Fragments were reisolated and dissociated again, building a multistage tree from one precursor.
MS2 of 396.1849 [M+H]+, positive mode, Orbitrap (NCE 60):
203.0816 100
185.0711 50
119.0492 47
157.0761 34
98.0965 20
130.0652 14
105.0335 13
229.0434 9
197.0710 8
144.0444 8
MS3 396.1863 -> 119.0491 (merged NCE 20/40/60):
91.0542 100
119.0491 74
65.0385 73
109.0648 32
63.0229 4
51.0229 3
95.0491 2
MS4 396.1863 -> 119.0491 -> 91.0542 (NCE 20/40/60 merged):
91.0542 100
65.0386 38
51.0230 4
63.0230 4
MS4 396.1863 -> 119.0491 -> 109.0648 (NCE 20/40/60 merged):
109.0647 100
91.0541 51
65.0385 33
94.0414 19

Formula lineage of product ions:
C21H26N5OS+ -(C13H19N5S)-> C8H7O+ -(CO)-> C7H7+
formula	C21H25N5OS
smiles	CC1CCCN(Cc2csc(NC(=O)c3cccc(Cn4ccnc4)c3)n2)C1
